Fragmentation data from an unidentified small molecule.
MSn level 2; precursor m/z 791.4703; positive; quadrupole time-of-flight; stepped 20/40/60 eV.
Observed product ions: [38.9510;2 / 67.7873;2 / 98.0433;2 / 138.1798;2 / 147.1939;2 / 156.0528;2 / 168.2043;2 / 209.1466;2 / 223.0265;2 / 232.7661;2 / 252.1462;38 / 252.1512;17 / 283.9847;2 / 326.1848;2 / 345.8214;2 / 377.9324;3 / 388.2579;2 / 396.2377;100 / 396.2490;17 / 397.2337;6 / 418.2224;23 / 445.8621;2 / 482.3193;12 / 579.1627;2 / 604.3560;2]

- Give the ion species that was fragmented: [2M+H]+
- Suggest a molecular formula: C22H29N5O2
- SMILES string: COc1ccnc(NC2CCN(C(=O)NC(c3ccccc3)C3CCC3)CC2)n1
